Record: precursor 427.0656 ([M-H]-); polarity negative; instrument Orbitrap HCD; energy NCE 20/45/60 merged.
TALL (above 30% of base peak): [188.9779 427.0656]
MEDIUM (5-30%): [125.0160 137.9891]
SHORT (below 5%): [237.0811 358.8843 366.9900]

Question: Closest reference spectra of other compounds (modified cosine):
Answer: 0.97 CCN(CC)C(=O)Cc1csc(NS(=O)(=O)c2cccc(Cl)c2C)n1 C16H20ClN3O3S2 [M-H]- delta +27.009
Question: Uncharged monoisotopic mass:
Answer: 428.0744
Question: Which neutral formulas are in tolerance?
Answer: C21H15F2N2O4P (-2.0 ppm), C20H15Cl2FN6 (+2.2 ppm), C17H21ClN4O3S2 (-3.5 ppm); 165 CHNOPSFCl formulas within 5 ppm
Question: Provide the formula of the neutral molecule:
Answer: C17H21ClN4O3S2
Question: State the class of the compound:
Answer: Benzenesulfonamides
Question: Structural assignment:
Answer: S(=O)(=O)(Nc1nc(CC(=O)N2CCN(C)CC2)cs1)c1cccc(Cl)c1C
